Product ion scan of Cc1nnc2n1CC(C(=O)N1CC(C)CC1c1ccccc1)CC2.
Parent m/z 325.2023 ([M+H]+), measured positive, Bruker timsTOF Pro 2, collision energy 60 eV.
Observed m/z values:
77.039 4 C6H5+
78.034 5 C5H4N+
84.081 4 C5H10N+
91.054 100 C7H7+
95.060 5 C5H7N2+
97.063 5 C6H9O+
103.054 11 C8H7+
105.070 31 C8H9+
110.072 12 C5H8N3+
115.055 27 C9H7+
117.070 71 C9H9+
124.087 4 C6H10N3+
128.062 14 C10H8+
129.070 16 C10H9+
130.077 30 C10H10+
134.072 4 C7H8N3+
136.087 68 C7H10N3+
143.086 11 C11H11+
145.102 41 C11H13+
164.082 5 C8H10N3O+
